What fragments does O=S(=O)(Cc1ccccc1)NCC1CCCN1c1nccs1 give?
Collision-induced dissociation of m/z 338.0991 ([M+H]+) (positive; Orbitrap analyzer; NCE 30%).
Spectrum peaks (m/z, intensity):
Large, > 30 %	91.0543, 167.0640
Medium, 5–30 %	257.1107, 274.1375, 338.0994
Small, ≤ 5 %	70.0651, 153.0482, 166.0562, 182.0749, 230.0420
